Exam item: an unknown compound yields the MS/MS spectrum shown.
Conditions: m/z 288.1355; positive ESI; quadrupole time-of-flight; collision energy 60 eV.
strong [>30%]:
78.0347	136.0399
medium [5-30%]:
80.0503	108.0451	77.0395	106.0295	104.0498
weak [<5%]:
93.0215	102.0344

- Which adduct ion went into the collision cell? [M+H]+
- Neutral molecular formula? C15H17N3O3
- Annotated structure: COc1ncccc1C(=O)Nc1cc(CCOC)ccn1
- Molecule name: 2-methoxy-N-[4-(2-methoxyethyl)pyridin-2-yl]pyridine-3-carboxamide
